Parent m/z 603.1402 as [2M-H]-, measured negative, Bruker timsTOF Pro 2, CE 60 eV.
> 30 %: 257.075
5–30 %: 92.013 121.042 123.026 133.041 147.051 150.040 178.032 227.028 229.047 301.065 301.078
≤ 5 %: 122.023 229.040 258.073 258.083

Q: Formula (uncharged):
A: C15H14N2O3S
Q: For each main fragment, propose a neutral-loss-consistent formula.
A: 257.075 C14H13N2OS-; 227.028 C12H7N2OS-; 178.032 C9H8NOS-; 133.041 C7H5N2O-; 123.026 C7H7S-; 121.042 C6H5N2O-; 92.013 C5H2NO-
Q: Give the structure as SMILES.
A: O=C(O)c1ccc(C(=O)N2CCCC2c2ccsc2)cn1
Q: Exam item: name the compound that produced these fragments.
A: 5-[2-(thiophen-3-yl)pyrrolidine-1-carbonyl]pyridine-2-carboxylic acid
